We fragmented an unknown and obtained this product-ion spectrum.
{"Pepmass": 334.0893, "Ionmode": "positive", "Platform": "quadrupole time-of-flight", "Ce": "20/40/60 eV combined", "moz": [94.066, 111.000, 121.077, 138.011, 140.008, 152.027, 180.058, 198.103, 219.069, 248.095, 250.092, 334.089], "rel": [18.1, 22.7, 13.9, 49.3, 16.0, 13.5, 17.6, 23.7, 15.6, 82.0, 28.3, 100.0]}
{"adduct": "[M+H]+", "fragments": "248.095 C13H15ClN3+; 219.069 C12H12ClN2+; 198.103 C12H12N3+; 121.077 C7H9N2+; 111.000 C6H4Cl+; 94.066 C6H8N+", "formula": "C15H16ClN5S", "groups": "aniline nitrogen; benzene ring; pyrazole; aryl chloride", "smiles": "CC(C)c1c(NCc2nncs2)cnn1-c1ccccc1Cl", "name": "1-(2-chlorophenyl)-5-(propan-2-yl)-N-[(1,3,4-thiadiazol-2-yl)methyl]-1H-pyrazol-4-amine"}
